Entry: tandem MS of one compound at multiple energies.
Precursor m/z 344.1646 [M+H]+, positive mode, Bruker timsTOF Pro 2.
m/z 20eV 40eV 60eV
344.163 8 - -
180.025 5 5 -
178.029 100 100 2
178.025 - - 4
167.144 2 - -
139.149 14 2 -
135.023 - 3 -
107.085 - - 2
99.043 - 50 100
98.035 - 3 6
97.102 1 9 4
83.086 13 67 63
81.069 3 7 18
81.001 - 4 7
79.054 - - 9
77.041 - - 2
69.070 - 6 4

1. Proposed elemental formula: C15H25N3O4S
2. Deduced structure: CC(C)(C)C1CCC(C(=O)Nc2nc(CS(C)(=O)=O)no2)CC1
